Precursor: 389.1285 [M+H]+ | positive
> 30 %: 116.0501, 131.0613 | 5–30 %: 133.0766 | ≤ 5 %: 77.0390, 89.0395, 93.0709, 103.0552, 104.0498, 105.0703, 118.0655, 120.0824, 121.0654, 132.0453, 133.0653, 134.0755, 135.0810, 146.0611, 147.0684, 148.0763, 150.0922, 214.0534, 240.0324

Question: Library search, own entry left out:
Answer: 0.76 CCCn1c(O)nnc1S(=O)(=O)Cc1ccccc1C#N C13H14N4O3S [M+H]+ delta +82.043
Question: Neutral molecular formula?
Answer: C18H20N4O4S
Question: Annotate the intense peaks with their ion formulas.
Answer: 214.0534 C9H12NO3S+, 133.0766 C8H9N2+, 133.0653 C9H9O+, 131.0613 C8H7N2+, 116.0501 C8H6N+
Question: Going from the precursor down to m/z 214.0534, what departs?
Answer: C9H9N3O
Question: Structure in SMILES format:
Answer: COc1ccc(CCNC(=O)NCc2ccc(C#N)cc2)cc1S(N)(=O)=O
Question: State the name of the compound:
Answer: 1-[(4-cyanophenyl)methyl]-3-[2-(4-methoxy-3-sulfamoylphenyl)ethyl]urea
Question: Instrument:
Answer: Bruker timsTOF Pro 2
Question: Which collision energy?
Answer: 40 eV
Question: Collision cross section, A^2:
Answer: 184.6
